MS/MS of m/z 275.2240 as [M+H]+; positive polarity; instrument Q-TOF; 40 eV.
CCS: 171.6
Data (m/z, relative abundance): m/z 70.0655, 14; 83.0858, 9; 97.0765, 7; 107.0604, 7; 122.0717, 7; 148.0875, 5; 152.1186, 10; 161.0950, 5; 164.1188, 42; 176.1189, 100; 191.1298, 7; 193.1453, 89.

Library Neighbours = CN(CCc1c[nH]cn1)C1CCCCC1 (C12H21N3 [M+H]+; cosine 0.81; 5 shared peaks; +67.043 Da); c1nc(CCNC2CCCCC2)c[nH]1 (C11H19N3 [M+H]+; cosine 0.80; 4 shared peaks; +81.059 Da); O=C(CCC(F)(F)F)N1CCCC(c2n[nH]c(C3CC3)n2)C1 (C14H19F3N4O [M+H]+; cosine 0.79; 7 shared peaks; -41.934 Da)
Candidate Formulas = C13H27FN4O (-0.6 ppm), C15H31ClN2 (-3.1 ppm), C16H26N4 (+3.6 ppm), C15H30O4 (+8.4 ppm), C13H30N4S (-8.7 ppm)
Formula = C16H26N4
Fragments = 193.1453 C10H17N4+; 176.1189 C10H14N3+; 164.1188 C9H14N3+
Smiles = Cc1cc(CNC2CCCCC2)nc(N2CCCC2)n1
